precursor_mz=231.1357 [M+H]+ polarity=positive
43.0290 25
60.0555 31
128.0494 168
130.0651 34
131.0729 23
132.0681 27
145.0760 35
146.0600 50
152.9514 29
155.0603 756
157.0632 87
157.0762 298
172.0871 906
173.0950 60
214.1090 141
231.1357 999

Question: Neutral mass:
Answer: 230.1280
Question: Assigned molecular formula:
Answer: C11H14N6
Question: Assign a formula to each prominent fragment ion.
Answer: 214.1090 C11H12N5+; 172.0871 C10H10N3+; 157.0762 C10H9N2+; 155.0603 C10H7N2+; 128.0494 C9H6N+
Question: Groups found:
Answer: guanidine, benzene ring
Question: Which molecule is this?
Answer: Sardomozide
Question: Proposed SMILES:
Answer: N=C(N)c1cccc2c1CCC2=NN=C(N)N
Question: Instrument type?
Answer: Orbitrap ID-X
Question: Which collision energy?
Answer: stepped or merged NCE 15/20/60
